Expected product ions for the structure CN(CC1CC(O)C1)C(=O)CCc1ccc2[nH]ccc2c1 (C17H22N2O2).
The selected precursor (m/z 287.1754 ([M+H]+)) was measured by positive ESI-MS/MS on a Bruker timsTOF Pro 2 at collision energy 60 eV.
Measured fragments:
77.0388 8
103.0549 15
128.0502 3
130.0658 100
